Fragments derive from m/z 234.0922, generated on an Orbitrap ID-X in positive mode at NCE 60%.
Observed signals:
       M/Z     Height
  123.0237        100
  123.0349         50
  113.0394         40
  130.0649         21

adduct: [M+H-H2O]+
neutral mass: 251.0958
formula: C13H14FNO3
groups: carboxylic acid, amide, benzene ring, piperidine, aryl fluoride
smiles: O=C(O)C1CCCN(C(=O)c2ccc(F)cc2)C1
name: 1-(4-fluorobenzoyl)piperidine-3-carboxylic Acid
